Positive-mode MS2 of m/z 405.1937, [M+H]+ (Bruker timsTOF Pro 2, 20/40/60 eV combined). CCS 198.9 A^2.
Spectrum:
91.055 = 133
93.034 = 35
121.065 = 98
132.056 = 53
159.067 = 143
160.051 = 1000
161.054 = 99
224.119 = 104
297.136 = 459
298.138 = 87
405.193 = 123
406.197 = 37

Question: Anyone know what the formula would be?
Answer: C23H24N4O3
Question: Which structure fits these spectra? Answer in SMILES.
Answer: Cc1ccn2ncc(C(=O)NC3C4CCC(C4)C3C(=O)OCc3ccccc3)c2n1
